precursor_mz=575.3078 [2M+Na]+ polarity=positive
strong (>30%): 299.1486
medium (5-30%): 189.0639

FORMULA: C14H20N4O2
GROUPS: amide, pyrazole
SMILES: Cc1cc(NC(=O)CC(C)n2nc(C)c(C)c2C)no1
INSTRUMENT: Bruker timsTOF Pro 2
COLLISION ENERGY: 20 eV
CCS: 258.6
